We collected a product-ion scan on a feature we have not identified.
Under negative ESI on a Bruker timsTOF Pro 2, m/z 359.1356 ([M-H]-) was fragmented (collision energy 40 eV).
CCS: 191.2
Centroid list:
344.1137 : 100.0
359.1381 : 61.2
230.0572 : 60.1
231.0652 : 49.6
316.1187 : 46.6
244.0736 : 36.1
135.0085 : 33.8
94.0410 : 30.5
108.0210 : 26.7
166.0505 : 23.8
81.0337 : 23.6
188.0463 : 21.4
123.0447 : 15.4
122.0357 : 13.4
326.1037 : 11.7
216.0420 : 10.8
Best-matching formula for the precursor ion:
C17H19N4O5-
Identify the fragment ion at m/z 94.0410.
C4H4N3-
Determine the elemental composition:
C17H20N4O5
double_bond_equivalents:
10
SMILES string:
COc1ccc(C(=O)Nc2ccn(CC(=O)N3CCOCC3)n2)c(O)c1
